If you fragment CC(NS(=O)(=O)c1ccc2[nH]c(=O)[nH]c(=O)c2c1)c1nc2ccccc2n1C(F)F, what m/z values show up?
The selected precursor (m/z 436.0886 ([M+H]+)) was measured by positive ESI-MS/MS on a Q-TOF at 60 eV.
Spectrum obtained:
92.050 : 4.2 | 106.030 : 5.1 | 119.061 : 15.7 | 134.024 : 3.3 | 145.077 : 100.0 | 161.035 : 19.1 | 169.058 : 11.9 | 175.066 : 3.6 | 177.030 : 4.4 | 195.074 : 26.7
CCS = 193.4
